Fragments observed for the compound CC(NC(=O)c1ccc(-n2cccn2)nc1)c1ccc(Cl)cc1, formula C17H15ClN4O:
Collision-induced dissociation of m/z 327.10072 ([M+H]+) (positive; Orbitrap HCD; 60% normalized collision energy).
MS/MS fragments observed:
intense (>30%): m/z 78.03345 [C5H4N+] 91.05383 [C7H7+] 103.05382 [C8H7+] 117.05687 [C8H7N+] 118.06474 [C8H8N+] 134.05963 [C8H8NO+] 139.03055 [C8H8Cl+] 189.07681 [C9H9N4O+]
